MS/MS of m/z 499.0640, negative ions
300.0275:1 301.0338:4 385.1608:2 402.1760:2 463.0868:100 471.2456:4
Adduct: [M+Cl]-
Candidate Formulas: C18H17F5N4O3S (+1.0 ppm), C21H20O12 (-1.9 ppm), C16H23F3O10S (-3.9 ppm), C25H18ClF5O (-4.4 ppm); 207 CHNOPSFCl formulas within 5 ppm
Formula: C21H20O12
Precursor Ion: C21H20ClO12-
Fragments: 463.0868 C21H19O12-
Np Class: Shikimates and Phenylpropanoids / Flavonoids / Flavonols
Smiles: O=c1c(OC2OC(CO)C(O)C(O)C2O)c(-c2ccc(O)c(O)c2)oc2cc(O)cc(O)c12
Reported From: Hypericum perforatum, Malus pumila and others
Instrument: Orbitrap ID-X
Collision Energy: 20% (normalized)
